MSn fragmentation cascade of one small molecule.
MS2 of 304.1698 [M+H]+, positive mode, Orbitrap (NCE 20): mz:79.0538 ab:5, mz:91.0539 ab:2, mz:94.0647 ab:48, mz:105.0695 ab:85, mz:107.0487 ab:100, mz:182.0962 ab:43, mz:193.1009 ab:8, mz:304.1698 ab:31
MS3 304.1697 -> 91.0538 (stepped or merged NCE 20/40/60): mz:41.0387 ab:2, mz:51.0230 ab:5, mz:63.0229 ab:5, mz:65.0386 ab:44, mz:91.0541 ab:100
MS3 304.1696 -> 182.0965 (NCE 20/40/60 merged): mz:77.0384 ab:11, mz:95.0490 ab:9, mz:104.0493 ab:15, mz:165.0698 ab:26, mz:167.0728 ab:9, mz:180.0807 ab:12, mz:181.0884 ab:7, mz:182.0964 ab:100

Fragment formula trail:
C21H22NO+ -(C14H15NO)-> C7H7+
C21H22NO+ -(C8H10O)-> C13H12N+
FORMULA	C21H21NO
SMILES	OC(CC(Nc1ccccc1)c1ccccc1)c1ccccc1
